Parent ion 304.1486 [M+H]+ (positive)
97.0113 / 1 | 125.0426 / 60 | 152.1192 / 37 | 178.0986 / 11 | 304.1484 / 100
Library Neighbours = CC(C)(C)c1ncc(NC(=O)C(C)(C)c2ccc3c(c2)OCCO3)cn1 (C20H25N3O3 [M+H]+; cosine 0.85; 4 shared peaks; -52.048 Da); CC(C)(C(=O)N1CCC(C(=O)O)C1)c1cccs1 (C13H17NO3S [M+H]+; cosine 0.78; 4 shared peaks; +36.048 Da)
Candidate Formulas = C16H21N3OS (+2.6 ppm), C10H23F2N3O3S (-4.9 ppm), C13H19F2N3O3 (+6.2 ppm); 29 CHNOPSFCl formulas within 10 ppm
Formula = C16H21N3OS
Precursor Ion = C16H22N3OS+
Rdbe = 8
Smiles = CC(C)(C(=O)N1CCCC(c2ccn[nH]2)C1)c1cccs1
Name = 2-methyl-1-[3-(1H-pyrazol-5-yl)piperidin-1-yl]-2-(thiophen-2-yl)propan-1-one
Instrument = Bruker timsTOF Pro 2
Collision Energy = 20 eV
Ccs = 166.0
